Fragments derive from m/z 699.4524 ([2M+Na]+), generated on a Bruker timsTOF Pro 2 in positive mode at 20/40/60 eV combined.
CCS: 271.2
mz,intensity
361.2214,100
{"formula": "C17H30N4O3", "precursor_ion": "C34H60N8NaO6+", "fragments": "361.2214 C17H30N4NaO3+"}
